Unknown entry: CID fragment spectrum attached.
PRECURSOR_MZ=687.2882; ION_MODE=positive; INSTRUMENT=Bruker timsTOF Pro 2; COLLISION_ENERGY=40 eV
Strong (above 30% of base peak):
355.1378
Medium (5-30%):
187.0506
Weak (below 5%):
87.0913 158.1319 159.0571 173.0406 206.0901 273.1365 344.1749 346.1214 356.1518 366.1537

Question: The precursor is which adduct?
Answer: [2M+Na]+
Question: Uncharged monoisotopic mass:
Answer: 332.1485
Question: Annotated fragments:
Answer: 355.1378 C16H20N4NaO4+; 187.0506 C10H7N2O2+
Question: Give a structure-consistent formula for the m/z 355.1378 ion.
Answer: C16H20N4NaO4+
Question: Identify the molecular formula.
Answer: C16H20N4O4
Question: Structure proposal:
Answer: Cc1noc(C2C(C)OCCN2C(=O)Cn2cccc(C)c2=O)n1
